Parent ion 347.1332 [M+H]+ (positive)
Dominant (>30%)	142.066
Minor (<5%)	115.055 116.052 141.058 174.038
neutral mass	346.1252
formula	C20H18N4S
rdbe	14
smiles	Cc1cccc(-c2nnc(SCc3cccc4cccnc34)n2C)c1
instrument	Bruker timsTOF Pro 2
collision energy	40 eV
ccs	183.2
